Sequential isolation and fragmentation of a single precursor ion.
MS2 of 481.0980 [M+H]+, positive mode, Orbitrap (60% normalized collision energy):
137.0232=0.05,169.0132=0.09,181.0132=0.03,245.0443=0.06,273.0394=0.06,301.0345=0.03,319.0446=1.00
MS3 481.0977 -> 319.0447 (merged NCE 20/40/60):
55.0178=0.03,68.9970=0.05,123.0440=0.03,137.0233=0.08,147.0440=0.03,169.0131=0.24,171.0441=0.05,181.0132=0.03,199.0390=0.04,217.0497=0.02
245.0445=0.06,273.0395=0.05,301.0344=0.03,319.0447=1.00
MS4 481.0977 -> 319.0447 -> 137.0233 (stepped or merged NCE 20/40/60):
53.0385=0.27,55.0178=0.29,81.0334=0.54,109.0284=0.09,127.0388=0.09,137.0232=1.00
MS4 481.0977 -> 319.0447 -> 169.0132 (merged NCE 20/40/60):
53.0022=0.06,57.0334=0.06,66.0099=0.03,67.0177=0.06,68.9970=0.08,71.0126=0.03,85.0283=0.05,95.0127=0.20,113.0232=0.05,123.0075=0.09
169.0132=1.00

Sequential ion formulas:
C21H21O13+ -(C6H10O5)-> C15H11O8+
Give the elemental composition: C21H20O13
Putative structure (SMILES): O=c1c(O)c(-c2ccc(O)c(O)c2)oc2c(OC3OC(CO)C(O)C(O)C3O)c(O)cc(O)c12
Substance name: Gossypin
